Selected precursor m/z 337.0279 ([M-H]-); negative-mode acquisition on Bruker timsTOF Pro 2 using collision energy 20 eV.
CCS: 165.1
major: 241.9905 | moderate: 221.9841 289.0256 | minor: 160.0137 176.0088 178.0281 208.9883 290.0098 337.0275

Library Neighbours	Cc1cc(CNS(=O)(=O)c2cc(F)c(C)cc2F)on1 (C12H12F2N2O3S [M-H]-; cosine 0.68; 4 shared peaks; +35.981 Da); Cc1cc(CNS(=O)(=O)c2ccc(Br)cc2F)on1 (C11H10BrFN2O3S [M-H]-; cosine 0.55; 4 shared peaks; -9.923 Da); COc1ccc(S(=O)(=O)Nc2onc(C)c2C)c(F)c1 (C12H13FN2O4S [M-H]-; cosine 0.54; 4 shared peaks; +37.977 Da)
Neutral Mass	338.0348
Formula	C12H10F4N2O3S
Precursor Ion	C12H9F4N2O3S-
Fragments	289.0256 C11H8F3N2O2S-; 241.9905 C7H4F4NO2S-; 221.9841 C7H3F3NO2S-
Rdbe	7
Groups	sulfonamide; benzene ring; trifluoromethyl; aryl fluoride
Smiles	O=S(=O)(NCCc1cnoc1)c1cc(C(F)(F)F)ccc1F
